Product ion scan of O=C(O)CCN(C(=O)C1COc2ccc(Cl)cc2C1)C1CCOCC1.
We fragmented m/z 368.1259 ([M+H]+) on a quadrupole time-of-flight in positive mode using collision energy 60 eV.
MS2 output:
70.0653 0.02 C4H8N+ | 77.0392 0.13 C6H5+ | 84.0451 0.02 C4H6NO+ | 102.0470 0.03 C8H6+ | 103.0549 1.00 C8H7+ | 114.0923 0.05 C6H12NO+ |
125.0158 0.03 C7H6Cl+ | 131.0501 0.19 C9H7O+ | 132.0576 0.44 | 139.0316 0.87 C8H8Cl+ | 149.0157 0.02 C9H6Cl+ | 167.0262 0.23 C9H8ClO+
Ion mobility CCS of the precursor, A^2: 184.6
